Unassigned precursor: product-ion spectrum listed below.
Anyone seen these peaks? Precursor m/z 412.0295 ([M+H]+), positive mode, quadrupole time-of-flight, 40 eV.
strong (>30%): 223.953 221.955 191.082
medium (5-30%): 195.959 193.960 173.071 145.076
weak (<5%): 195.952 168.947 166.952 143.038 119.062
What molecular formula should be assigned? C19H14BrN3O3. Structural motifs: ester, benzene ring, pyridine, indole, pyrimidine, aryl bromide. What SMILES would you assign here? Cc1cccn2c(=O)cc(COC(=O)c3cc4cc(Br)ccc4[nH]3)nc12.
